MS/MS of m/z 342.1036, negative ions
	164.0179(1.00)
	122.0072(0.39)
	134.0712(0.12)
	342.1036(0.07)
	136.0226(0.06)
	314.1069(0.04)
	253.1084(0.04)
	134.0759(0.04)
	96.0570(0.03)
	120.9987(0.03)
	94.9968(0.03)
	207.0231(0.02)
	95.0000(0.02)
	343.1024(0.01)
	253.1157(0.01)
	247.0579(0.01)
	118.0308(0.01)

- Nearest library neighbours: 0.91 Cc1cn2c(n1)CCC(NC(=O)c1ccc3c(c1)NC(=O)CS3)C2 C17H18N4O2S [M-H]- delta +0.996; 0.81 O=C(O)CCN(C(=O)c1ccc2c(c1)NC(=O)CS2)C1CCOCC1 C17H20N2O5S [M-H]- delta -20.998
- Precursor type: [M-H]-
- Elemental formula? C16H17N5O2S
- Fragment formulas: 314.1069 C15H16N5OS-, 164.0179 C8H6NOS-, 136.0226 C7H6NS-, 134.0712 C7H8N3-, 122.0072 C6H4NS-
- Neutral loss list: CO (carbon monoxide) to 314.1069
- Structural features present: amide; lactam; thioether; benzene ring
- What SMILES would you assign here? c1(C)nnc2n1CC(NC(=O)c1ccc3c(c1)NC(=O)CS3)CC2
- Instrument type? Bruker timsTOF Pro 2
- Which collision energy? 40 eV
- Collision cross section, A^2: 188.2
